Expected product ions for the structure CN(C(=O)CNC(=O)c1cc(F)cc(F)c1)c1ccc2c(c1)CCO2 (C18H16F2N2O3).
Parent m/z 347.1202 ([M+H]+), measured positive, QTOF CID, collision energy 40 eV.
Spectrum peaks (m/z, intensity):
m/z | Intensity
---: | ---:
113.0205 | 5
135.0687 | 80
141.0156 | 100
150.0922 | 30
162.0915 | 2
170.0418 | 4
